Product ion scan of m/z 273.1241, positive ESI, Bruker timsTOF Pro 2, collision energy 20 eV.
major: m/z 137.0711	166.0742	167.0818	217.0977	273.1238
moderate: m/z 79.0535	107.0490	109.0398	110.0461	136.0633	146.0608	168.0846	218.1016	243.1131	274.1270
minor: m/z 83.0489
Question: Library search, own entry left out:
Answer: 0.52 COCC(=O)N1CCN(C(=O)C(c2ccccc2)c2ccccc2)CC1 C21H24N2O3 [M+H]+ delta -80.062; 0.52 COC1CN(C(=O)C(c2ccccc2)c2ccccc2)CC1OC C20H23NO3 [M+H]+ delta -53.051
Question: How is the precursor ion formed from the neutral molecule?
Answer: [M+H-H2O]+
Question: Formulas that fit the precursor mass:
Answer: C15H18N2O4 (+2.5 ppm), C13H20F2N2OS (+3.3 ppm), C9H20F2N2O6 (-5.4 ppm), C15H21ClF2O (+8.6 ppm), C14H21F2O2P (+9.2 ppm); 29 CHNOPSFCl formulas within 10 ppm
Question: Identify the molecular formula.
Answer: C15H18N2O4
Question: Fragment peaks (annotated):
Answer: 217.0977 C12H13N2O2+, 167.0818 C8H11N2O2+, 166.0742 C8H10N2O2+
Question: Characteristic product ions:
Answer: 107.0490 = hydroxybenzyl
Question: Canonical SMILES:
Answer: OCc1ccc(OCc2nnc(C3CCCOC3)o2)cc1
Question: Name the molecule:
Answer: (4-{[5-(oxan-3-yl)-1,3,4-oxadiazol-2-yl]methoxy}phenyl)methanol
